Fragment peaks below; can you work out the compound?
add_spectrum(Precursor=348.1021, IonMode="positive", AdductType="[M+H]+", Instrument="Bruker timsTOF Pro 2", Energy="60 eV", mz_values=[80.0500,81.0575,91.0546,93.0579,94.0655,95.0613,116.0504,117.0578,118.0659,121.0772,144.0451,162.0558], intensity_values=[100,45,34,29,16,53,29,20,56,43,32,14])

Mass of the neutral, [M+H]+ basis: 348.1021 - 1.0073 = 347.0948 Da
Taking C16H17N3O4S from the 87 candidates at 10 ppm (+2.4 ppm error, RDBE 10).
Interpretation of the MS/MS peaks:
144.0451 C9H6NO+, loss of C7H12N2O3S
121.0772 C7H9N2+, loss of C9H9NO4S
118.0659 C8H8N+, loss of C8H10N2O4S
95.0613 C5H7N2+, loss of C11H11NO4S
91.0546 C7H7+, loss of C9H11N3O4S; benzyl/tropylium
Bond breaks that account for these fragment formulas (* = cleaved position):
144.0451 *C(=O)c1ccc2c(c1)N(*)CC2
121.0772 *c1cc(C2CC2)nn1C
118.0659 *c1ccc2c(c1)N(*)CC2
Structure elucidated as Cn1nc(C2CC2)cc1S(=O)(=O)N1CCc2ccc(C(=O)O)cc21; its formula is C16H17N3O4S.
